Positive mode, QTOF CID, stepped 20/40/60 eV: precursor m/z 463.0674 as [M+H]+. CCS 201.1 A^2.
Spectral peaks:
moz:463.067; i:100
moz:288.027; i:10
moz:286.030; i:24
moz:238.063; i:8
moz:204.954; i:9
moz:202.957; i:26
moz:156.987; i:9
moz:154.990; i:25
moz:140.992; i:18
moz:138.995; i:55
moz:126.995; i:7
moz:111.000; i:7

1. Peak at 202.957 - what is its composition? C7H4ClO3S+
2. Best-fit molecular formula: C20H19ClN4O3S2
3. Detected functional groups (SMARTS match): amide, sulfonamide, benzene ring, pyridine, piperidine, thiazole, aryl chloride
4. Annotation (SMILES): O=C(Nc1nc(-c2ccccn2)cs1)c1cc(S(=O)(=O)N2CCCCC2)ccc1Cl
